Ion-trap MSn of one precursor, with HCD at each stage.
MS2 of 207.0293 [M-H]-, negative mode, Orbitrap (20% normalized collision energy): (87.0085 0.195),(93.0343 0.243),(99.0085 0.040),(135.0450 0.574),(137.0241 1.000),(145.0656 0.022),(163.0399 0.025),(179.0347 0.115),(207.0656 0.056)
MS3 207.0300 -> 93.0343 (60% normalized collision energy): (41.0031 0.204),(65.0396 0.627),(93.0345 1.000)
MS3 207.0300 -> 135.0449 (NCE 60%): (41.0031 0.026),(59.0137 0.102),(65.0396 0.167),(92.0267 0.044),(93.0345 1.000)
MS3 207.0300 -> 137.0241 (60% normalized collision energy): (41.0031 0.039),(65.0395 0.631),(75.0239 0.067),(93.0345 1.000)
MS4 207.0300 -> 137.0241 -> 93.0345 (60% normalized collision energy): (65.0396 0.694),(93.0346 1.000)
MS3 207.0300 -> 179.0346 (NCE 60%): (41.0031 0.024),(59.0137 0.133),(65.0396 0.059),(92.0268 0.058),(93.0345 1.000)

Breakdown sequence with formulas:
C10H7O5- -(C4H2O4)-> C6H5O-
C10H7O5- -(C2O3)-> C8H7O2-
C10H7O5- -(C3H2O2)-> C7H5O3- -(CO2)-> C6H5O-
C10H7O5- -(CO)-> C9H7O4-
Neutral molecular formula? C10H8O5
Which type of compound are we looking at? Benzene and substituted derivatives / Phenoxyacetic acid derivatives
To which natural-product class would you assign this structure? Shikimates and Phenylpropanoids > Phenolic acids (C6-C1)
Proposed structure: C=C(Oc1cccc(C(=O)O)c1)C(=O)O
Which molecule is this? 3-[(1-Carboxyvinyl)oxy]benzoic acid
